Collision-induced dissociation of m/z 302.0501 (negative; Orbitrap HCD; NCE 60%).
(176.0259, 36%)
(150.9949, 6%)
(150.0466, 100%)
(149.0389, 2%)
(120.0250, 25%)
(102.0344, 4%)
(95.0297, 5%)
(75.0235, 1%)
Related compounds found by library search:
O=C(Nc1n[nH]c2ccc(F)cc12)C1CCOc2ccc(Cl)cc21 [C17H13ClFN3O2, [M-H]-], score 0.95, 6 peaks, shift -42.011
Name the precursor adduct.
[M-H]-
Assigned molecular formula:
C15H11ClFN3O
Key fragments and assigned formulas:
150.9949 C8H4ClO-; 150.0466 C7H5FN3-; 120.0250 C7H3FN-; 102.0344 C7H4N-
Q: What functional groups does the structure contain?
amide, benzene ring, pyrazole, aryl fluoride, aryl chloride
Predicted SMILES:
O=C(Cc1cccc(Cl)c1)Nc1n[nH]c2cccc(F)c12
Name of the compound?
EDJ-MED-c8e7a002-13
